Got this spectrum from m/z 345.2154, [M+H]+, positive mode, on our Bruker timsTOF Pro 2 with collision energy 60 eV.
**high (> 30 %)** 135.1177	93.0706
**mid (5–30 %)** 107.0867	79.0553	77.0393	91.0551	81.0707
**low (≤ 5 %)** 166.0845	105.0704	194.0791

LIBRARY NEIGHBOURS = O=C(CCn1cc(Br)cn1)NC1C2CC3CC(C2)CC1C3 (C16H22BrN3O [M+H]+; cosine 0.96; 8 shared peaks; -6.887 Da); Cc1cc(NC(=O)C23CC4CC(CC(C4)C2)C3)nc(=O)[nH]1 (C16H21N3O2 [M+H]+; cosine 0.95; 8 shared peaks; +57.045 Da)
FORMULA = C18H27F3N2O
FRAGMENTS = 166.0845 C7H11F3N+, 81.0707 C6H9+
SMILES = C(=O)(NC12CC3CC(CC(C3)C1)C2)C1CCN(CC(F)(F)F)CC1
